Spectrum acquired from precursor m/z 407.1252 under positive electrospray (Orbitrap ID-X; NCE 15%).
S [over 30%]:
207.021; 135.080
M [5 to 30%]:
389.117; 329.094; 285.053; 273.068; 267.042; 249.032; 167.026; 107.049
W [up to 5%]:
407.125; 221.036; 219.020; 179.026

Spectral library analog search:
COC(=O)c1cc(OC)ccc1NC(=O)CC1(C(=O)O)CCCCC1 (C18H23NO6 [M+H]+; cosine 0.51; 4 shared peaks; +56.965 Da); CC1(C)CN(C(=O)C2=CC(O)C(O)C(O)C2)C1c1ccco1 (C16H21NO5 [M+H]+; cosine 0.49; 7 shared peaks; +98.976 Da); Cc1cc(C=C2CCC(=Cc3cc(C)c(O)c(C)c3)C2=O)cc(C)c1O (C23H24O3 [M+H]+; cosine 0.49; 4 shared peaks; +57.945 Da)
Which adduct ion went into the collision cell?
[M+H-H2O]+
Mass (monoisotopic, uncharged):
424.1289
Formula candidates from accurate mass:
C12H21FN8O6S (-0.9 ppm), C21H25ClO7 (-0.9 ppm), C15H28F3O6PS (-2.7 ppm), C18H25ClN6S2 (+3.4 ppm), C14H22ClF5N4O3 (-3.7 ppm); 117 CHNOPSFCl formulas within 5 ppm
Elemental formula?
C21H25ClO7
Determine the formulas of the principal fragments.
273.068 C16H14ClO2+, 207.021 C11H8ClO2+, 135.080 C9H11O+
Proposed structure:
CCOc1ccc(Cc2cc(C3(O)OC(CO)C(O)C(O)C3O)ccc2Cl)cc1
Compound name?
Dapagliflozin impurity
